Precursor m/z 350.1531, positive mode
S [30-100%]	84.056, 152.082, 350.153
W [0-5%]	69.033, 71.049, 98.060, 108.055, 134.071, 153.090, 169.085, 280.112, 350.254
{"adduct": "[M+H]+", "candidate_formulas": "C17H23N3O3S (-0.5 ppm), C10H17F6N7 (+2.5 ppm), C12H23F4N3O2S (+3.2 ppm), C12H18F3N7O2 (-4.5 ppm); 31 CHNOPSFCl formulas within 5 ppm", "formula": "C17H23N3O3S", "fragments": "152.082 C7H10N3O+; 84.056 C3H6N3+", "smiles": "S(=O)(=O)(Nc1cnn(C2CCOC2)c1)c1c(C)c(C)cc(C)c1C", "instrument": "Orbitrap ID-X", "collision_energy": "NCE 20%"}
